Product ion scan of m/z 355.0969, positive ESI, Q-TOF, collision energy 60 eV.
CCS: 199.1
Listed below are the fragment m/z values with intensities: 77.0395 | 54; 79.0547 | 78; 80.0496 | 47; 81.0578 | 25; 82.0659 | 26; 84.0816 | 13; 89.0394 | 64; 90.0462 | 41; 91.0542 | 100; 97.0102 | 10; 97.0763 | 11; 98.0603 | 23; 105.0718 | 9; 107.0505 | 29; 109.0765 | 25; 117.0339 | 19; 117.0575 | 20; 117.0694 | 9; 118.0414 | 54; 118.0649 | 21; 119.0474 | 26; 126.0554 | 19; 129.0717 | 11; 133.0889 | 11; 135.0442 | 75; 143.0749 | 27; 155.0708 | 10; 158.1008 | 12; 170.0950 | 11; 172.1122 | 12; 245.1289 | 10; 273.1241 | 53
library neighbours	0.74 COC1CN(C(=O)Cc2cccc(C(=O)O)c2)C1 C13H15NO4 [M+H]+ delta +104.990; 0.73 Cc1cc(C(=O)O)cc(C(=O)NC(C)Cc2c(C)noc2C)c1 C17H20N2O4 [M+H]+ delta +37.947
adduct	[M+H]+
formula	C15H18N2O6S
fragments	135.0442 C8H7O2+; 91.0542 C7H7+; 89.0394 C7H5+; 79.0547 C6H7+; 77.0395 C6H5+
smiles	Cc1cc(S(=O)(=O)N2CCC3OCC(=O)NC3C2)ccc1C(=O)O
